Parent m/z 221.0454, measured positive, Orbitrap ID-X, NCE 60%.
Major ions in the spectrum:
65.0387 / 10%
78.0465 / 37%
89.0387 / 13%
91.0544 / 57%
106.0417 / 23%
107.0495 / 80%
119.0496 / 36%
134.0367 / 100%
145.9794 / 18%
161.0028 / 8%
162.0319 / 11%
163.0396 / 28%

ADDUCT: [M+H]+
FORMULA: C11H8O5
CLASS: Coumarins and derivatives
SMILES: O=C(O)COc1ccc2ccc(=O)oc2c1
